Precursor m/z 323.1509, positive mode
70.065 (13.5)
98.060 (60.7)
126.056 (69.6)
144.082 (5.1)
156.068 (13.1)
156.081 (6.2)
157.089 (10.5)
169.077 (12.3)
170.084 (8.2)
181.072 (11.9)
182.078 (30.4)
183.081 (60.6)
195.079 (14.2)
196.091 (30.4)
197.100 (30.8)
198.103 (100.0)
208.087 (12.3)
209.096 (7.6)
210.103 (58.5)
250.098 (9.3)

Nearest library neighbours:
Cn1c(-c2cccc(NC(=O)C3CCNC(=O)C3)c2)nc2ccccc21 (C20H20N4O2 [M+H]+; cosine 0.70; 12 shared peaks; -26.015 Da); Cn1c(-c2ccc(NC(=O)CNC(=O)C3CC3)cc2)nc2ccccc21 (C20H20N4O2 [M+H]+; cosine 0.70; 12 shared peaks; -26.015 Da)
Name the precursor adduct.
[M+H]+
State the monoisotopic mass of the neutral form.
322.1430
Q: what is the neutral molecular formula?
C18H18N4O2
Structural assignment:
C1(=O)CCC(=O)N1CCNc1c(C#N)cnc2c(C)cc(C)cc12
Instrument:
Bruker timsTOF Pro 2
Which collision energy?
60 eV
Collision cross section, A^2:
179.2
